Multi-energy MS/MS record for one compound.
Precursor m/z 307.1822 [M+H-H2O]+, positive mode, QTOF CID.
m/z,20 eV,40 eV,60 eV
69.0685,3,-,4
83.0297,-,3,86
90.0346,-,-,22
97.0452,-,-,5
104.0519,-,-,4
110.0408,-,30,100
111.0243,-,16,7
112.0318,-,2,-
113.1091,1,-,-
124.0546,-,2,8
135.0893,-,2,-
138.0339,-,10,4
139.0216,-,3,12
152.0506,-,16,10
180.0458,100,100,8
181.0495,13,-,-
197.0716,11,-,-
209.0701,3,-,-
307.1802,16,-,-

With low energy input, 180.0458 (C9H7FNO2+) is the prominent product ion; with high energy input, 110.0408 (C6H5FN+) is.
Major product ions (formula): 197.0716 C9H10FN2O2+; 180.0458 C9H7FNO2+; 152.0506 C8H7FNO+; 110.0408 C6H5FN+
Candidate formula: C17H25FN2O3
Annotated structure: CC(=O)Nc1ccc(F)c(C(=O)NCC(C)(O)CCC(C)C)c1
Compound: 5-acetamido-2-fluoro-N-(2-hydroxy-2,5-dimethylhexyl)benzamide
